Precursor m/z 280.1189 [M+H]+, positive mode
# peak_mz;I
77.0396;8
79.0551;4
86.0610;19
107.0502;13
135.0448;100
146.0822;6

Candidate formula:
C14H17NO5
Exercise: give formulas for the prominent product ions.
146.0822 C6H12NO3+; 135.0448 C8H7O2+; 107.0502 C7H7O+; 86.0610 C4H8NO+; 79.0551 C6H7+; 77.0396 C6H5+
How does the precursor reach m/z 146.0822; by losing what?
C8H6O2
Any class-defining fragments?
77.0396 = phenyl
Structural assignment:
c1(C(=O)N2CCOCC2CC(=O)O)ccc(C)cc1O
MS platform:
Bruker timsTOF Pro 2
Collision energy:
40 eV
CCS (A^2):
159.9
